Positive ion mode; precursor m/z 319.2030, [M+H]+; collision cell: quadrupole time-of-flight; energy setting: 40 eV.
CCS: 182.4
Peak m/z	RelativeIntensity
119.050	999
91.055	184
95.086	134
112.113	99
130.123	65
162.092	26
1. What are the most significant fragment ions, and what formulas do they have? 130.123 C7H16NO+; 119.050 C8H7O+; 112.113 C7H14N+; 95.086 C7H11+; 91.055 C7H7+
2. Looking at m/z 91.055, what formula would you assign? C7H7+
3. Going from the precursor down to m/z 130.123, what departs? C11H11NO2
4. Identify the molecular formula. C18H26N2O3
5. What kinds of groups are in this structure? amide, alcohol, benzene ring
6. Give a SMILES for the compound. Cc1cccc(C(=O)NC(C)C(=O)NCC2CCCCC2O)c1
